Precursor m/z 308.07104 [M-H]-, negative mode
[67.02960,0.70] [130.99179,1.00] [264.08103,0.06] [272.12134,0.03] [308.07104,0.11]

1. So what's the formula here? C13H15N3O4S
2. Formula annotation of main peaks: 264.08103 C12H14N3O2S-, 130.99179 C3H3N2O2S-, 67.02960 C3H3N2-
3. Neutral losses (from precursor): CO2 (carbon dioxide) to 264.08103
4. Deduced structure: CC(C)(C(=O)O)c1ccc(NS(=O)(=O)c2cnc[nH]2)cc1
5. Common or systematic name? 2-[4-(1H-imidazole-4-sulfonamido)phenyl]-2-methylpropanoic acid
6. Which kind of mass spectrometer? Orbitrap ID-X
7. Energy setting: stepped or merged NCE 15/20/60
